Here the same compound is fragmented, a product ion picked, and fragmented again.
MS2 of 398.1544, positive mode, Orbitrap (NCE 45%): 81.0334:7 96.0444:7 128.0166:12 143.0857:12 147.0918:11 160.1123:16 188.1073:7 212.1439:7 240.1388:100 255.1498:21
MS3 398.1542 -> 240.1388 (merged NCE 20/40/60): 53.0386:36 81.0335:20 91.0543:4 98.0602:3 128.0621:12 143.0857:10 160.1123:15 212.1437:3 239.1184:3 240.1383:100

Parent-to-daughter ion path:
C21H24N3O3S+ -(C5H6N2O2S)-> C16H18NO+
What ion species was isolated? [M+H]+. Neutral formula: C21H23N3O3S. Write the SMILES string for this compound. CC(C)c1oc(C2CCCN2S(=O)(=O)c2ccccn2)nc1-c1ccccc1.
